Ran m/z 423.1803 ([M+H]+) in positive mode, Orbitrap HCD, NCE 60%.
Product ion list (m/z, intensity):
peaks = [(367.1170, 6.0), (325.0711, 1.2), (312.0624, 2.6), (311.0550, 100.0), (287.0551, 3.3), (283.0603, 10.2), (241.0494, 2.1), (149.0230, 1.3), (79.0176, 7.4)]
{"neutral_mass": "422.1729", "precursor_ion": "C25H27O6+", "formula": "C25H26O6", "class": "Phenylpropanoids and polyketides > Flavonoids", "smiles": "CC(C)=CCc1cc(-c2cc(=O)c3c(O)cc(O)c(CC=C(C)C)c3o2)cc(O)c1O", "name": "Epimedokoreanin B"}
